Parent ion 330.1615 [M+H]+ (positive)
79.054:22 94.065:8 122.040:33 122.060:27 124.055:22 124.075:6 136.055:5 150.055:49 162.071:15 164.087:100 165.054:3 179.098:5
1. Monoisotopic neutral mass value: 329.1540
2. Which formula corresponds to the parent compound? C18H20FN3O2
3. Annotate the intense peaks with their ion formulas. 164.087 C10H11FN+, 162.071 C10H9FN+, 150.055 C8H8NO2+, 124.055 C7H7FN+, 122.060 C7H8NO+, 122.040 C7H5FN+, 94.065 C6H8N+, 79.054 C6H7+
4. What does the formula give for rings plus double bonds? 10
5. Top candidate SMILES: CCc1cc(C(=O)NC2CCN(c3ccccc3F)C2)cc(=O)[nH]1
6. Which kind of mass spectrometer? Orbitrap ID-X
7. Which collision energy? NCE 45%
